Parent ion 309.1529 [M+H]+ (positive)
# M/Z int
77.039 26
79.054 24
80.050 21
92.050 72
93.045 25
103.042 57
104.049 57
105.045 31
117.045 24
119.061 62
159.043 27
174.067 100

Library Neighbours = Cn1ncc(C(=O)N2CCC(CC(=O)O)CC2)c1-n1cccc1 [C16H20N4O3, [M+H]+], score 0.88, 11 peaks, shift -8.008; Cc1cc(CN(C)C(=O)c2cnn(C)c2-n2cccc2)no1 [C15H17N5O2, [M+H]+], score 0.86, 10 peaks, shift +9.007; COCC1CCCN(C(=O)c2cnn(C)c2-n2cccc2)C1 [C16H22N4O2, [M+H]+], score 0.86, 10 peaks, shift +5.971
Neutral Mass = 308.1449
Formula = C15H18F2N4O
Fragments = 174.067 C9H8N3O+, 159.043 C8H5N3O+, 93.045 C5H5N2+, 92.050 C6H6N+, 77.039 C6H5+
Smiles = Cn1ncc(C(=O)NC2CCC(F)(F)CC2)c1-n1cccc1
Instrument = Bruker timsTOF Pro 2
Collision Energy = 60 eV
Ccs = 170.2
